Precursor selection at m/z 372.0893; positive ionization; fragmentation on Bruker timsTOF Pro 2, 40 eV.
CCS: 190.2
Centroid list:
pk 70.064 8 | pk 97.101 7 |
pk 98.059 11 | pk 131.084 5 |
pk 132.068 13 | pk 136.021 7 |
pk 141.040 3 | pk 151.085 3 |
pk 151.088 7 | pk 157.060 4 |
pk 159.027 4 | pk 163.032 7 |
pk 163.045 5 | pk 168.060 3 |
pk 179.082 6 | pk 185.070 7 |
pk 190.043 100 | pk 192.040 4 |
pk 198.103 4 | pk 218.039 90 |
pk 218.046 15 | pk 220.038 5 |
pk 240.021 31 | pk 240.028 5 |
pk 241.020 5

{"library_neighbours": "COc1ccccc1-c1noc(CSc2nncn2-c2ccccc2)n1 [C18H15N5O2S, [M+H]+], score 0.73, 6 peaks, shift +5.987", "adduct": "[M+Na]+", "neutral_mass": "349.0997", "candidate_formulas": "C18H15N5OS (+1.0 ppm), C8H19ClF2N7O2P (+1.8 ppm), C14H21ClFN3O2S (-7.5 ppm), C10H22ClFN3O5P (+8.9 ppm), C15H25ClNO2PS (-9.0 ppm); 84 CHNOPSFCl formulas within 10 ppm", "formula": "C18H15N5OS", "fragments": "190.043 C9H8N3S+; 163.032 C8H7N2S+; 132.068 C8H8N2+", "groups": "thioether, benzene ring", "smiles": "Cc1ccc(-c2noc(CSc3nncn3-c3ccccc3)n2)cc1", "name": "3-(4-methylphenyl)-5-{[(4-phenyl-4H-1,2,4-triazol-3-yl)sulfanyl]methyl}-1,2,4-oxadiazole"}
